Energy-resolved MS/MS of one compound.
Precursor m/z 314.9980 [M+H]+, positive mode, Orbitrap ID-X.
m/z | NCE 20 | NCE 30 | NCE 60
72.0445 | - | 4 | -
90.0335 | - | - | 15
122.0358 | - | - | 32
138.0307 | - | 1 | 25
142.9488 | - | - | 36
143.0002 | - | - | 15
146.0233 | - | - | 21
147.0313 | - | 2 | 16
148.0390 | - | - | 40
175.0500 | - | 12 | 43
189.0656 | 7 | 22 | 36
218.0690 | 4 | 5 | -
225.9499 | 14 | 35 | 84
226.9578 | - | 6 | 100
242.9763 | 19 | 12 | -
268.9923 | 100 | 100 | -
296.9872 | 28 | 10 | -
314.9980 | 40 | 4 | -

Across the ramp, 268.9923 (C10H10BrN2O2+) is the base peak at the low end and 226.9578 (C8H6BrNO2+) at the high end.
Candidate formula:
C11H11BrN2O4
Molecular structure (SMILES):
CC(O)C(=O)NN=Cc1cc2c(cc1Br)OCO2
Proposed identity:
N'-[(6-bromo-1,3-benzodioxol-5-yl)methylene]-2-hydroxypropanohydrazide
